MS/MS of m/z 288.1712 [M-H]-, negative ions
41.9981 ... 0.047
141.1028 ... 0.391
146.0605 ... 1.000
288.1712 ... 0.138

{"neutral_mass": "289.1790", "formula": "C16H23N3O2", "fragments": "146.0605 C9H8NO-, 141.1028 C7H13N2O-, 41.9981 CNO-", "smiles": "NC(=O)C(Cc1ccccc1)NC(=O)CCC1CCNC1", "instrument": "Orbitrap ID-X", "collision_energy": "20% (normalized)"}
